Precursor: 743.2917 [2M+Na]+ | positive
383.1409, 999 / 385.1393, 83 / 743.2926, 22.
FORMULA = C19H24N2O3S
INSTRUMENT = Bruker timsTOF Pro 2
COLLISION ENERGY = 20 eV
CCS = 266.7
